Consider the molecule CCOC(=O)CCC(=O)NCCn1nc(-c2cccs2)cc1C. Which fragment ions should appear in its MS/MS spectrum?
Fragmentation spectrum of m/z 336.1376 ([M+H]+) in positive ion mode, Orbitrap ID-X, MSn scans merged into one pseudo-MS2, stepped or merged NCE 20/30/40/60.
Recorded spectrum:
44.0494  29 = C2H6N+
55.0178  11 = C3H3O+
55.0541  10 = C4H7+
98.0599  33 = C5H8NO+
101.0232  9 = C4H5O3+
126.0548  80 = C6H8NO2+
165.0481  8 = C8H9N2S+
172.0968  100 = C8H14NO3+
208.0904  8 = C10H14N3S+
290.0959  31 = C14H16N3O2S+
318.1271  8 = C16H20N3O2S+
336.1374  41 = C16H22N3O3S+
